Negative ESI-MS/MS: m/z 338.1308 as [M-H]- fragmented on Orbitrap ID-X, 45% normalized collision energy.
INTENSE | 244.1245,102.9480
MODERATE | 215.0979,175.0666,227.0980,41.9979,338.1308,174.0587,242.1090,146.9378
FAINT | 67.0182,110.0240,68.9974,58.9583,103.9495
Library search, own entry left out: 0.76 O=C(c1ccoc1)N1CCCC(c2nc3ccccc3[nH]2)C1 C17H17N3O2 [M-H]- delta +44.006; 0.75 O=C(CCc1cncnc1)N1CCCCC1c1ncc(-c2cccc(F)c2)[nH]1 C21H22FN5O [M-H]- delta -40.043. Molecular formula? C19H18FN3O2. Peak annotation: 244.1245 C14H15FN3-; 215.0979 C13H12FN2-; 175.0666 C10H8FN2-. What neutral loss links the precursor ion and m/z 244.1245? C5H2O2. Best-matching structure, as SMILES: O=C(c1ccoc1)N1CCCC(c2cc(-c3ccc(F)cc3)n[nH]2)C1. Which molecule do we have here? 3-[3-(4-FLUOROPHENYL)-1H-PYRAZOL-5-YL]-1-(FURAN-3-CARBONYL)PIPERIDINE.
